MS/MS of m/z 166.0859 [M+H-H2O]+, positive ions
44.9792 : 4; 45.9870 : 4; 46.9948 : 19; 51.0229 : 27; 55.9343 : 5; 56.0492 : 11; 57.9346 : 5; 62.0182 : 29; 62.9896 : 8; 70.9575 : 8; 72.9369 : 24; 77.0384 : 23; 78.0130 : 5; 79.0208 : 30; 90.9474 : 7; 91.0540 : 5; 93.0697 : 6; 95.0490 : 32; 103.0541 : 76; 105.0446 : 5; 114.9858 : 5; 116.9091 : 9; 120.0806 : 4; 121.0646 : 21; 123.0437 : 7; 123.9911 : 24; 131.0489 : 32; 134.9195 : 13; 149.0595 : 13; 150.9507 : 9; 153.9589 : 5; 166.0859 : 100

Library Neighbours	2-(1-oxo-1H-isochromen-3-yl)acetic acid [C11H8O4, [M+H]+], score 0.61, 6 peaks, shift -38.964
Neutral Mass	183.0895
Formula	C9H13NO3
Fragments	131.0489 C9H7O+; 121.0646 C8H9O+; 103.0541 C8H7+; 95.0490 C6H7O+; 77.0384 C6H5+
Class	Benzenoids > Benzene and substituted derivatives > Phenylpropanes
Groups	phenol; alcohol; primary amine; benzene ring
Smiles	CC(N)C(O)c1ccc(O)c(O)c1
Name	levonordefrin
Instrument	Orbitrap ID-X, MSn scans merged into one pseudo-MS2
Collision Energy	stepped or merged NCE 20/30/40/60
